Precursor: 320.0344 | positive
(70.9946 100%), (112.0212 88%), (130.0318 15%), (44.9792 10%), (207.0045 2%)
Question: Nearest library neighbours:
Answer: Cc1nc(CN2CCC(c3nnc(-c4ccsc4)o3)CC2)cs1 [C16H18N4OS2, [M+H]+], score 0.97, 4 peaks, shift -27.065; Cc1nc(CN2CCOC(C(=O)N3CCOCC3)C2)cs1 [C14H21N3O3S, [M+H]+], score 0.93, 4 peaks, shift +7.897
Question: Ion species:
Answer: [M+H]+
Question: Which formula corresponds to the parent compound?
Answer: C14H13N3S3
Question: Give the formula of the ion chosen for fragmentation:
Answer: C14H14N3S3+
Question: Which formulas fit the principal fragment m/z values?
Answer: 112.0212 C5H6NS+; 44.9792 CHS+
Question: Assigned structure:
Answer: Cc1nc(CSc2ncnc3sc4c(c23)CCC4)cs1
Question: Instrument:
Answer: Orbitrap ID-X
Question: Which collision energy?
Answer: NCE 60
